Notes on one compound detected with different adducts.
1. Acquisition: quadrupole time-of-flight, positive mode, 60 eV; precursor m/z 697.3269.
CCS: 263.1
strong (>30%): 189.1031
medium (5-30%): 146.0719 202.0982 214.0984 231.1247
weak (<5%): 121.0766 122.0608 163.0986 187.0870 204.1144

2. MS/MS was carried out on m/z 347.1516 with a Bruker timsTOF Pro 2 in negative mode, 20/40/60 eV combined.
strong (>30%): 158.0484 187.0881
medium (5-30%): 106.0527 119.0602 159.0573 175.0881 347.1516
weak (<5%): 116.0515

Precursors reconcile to 348.1598 from 697.3269 as [2M+H]+; 348.1589 from 347.1516 as [M-H]-.
- Chemical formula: C20H20N4O2
- Assign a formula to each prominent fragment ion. from the [2M+H]+ precursor, 231.1247 C12H15N4O+, 189.1031 C11H13N2O+, 187.0870 C11H11N2O+, 146.0719 C8H8N3+, 121.0766 C7H9N2+
- SMILES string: O=C(Nc1ccc(NCc2noc(Cc3ccccc3)n2)cc1)C1CC1
- Title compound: N-(4-{[(5-benzyl-1,2,4-oxadiazol-3-yl)methyl]amino}phenyl)cyclopropanecarboxamide
